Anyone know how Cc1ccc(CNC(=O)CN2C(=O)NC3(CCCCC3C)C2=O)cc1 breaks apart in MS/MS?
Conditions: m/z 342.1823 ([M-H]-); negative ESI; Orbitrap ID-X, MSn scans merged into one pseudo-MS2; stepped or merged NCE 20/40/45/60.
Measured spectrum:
w (≤ 5 %): 91.055 [C7H7-]
m (5–30 %): 41.998 [CNO-]; 299.176 [C18H23N2O2-]; 203.082 [C11H11N2O2-]
s (> 30 %): 342.182 [C19H24N3O3-]; 181.098 [C9H13N2O2-]; 195.114 [C10H15N2O2-]; 177.103 [C10H13N2O-]
